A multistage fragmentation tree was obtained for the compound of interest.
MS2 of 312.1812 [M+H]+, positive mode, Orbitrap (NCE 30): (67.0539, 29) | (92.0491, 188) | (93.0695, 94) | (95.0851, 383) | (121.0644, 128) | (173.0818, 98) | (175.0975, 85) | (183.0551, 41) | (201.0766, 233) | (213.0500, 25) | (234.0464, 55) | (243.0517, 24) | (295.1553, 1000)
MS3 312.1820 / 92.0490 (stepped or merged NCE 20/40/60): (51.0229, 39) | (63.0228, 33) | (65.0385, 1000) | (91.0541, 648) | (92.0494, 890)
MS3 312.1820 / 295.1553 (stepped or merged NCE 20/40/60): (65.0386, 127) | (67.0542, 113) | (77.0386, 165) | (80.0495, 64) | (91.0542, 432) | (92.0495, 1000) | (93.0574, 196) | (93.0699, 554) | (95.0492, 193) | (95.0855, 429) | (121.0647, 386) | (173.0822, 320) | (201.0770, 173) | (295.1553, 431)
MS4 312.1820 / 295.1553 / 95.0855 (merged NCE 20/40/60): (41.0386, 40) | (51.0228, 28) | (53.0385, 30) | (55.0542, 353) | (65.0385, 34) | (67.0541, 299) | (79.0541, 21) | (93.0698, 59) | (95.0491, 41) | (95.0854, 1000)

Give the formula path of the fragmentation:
C17H22N5O+, minus C11H16N4O gives C6H6N+
C17H22N5O+, minus H3N gives C17H19N4O+, minus C10H8N4O gives C7H11+
FORMULA: C17H21N5O
SMILES: NC1CC2CC(C(=O)Nc3cnn(Cc4cccnc4)c3)CC12
NAME: rac-(1R,5R,6S)-6-amino-N-{1-[(pyridin-3-yl)methyl]-1H-pyrazol-4-yl}bicyclo[3.2.0]heptane-3-carboxamide
